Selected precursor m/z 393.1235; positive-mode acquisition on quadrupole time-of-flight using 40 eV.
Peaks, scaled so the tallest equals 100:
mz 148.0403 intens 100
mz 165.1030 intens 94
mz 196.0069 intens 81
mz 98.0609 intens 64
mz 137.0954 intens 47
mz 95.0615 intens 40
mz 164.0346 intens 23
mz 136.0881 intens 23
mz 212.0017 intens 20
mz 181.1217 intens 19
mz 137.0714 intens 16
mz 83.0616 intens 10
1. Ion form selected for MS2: [M+H]+
2. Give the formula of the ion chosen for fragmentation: C17H21N4O5S+
3. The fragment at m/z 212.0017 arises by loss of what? C9H15N3O
4. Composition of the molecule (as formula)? C17H20N4O5S
5. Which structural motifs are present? lactam; sulfonamide; benzene ring; pyrazole
6. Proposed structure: Cn1cc(C2OCCCC2NS(=O)(=O)c2ccc3c(c2)NC(=O)CO3)cn1
